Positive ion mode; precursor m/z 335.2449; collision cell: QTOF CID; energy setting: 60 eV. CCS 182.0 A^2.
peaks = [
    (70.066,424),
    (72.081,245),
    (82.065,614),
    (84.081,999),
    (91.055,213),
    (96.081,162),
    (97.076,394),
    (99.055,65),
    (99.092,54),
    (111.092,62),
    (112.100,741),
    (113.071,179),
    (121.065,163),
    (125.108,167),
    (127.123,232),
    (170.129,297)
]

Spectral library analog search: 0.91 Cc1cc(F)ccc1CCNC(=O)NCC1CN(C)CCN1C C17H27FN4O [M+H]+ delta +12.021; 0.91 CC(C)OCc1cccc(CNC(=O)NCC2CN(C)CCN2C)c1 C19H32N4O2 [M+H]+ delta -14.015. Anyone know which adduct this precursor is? [M+H]+. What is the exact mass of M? 334.2369. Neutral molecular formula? C18H30N4O2. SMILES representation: Cc1cccc(OCC(C)NC(=O)NCC2CN(C)CCN2C)c1.
